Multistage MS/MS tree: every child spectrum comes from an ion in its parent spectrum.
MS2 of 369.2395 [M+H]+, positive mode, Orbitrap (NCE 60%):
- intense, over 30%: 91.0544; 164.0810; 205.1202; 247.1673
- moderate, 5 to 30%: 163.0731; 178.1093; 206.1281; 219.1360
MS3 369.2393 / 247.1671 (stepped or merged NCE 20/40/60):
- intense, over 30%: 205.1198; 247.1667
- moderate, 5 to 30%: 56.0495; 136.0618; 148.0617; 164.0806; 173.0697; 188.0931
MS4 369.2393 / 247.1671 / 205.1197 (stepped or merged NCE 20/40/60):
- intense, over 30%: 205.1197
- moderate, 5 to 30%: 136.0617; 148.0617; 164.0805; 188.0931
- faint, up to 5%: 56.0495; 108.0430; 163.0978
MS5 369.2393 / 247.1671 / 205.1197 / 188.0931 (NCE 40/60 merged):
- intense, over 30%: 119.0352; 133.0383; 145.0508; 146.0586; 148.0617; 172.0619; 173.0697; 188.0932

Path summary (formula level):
C20H29N6O+, minus C8H10O gives C12H19N6+, minus C3H6 gives C9H13N6+, minus H3N gives C9H10N5+
1. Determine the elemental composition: C20H28N6O
2. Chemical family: Organoheterocyclic compounds > Imidazopyrimidines > Purines and purine derivatives
3. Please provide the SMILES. CCC(CO)Nc1nc(N(C)Cc2ccccc2)c2ncn(C(C)C)c2n1
4. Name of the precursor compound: Aftin-4
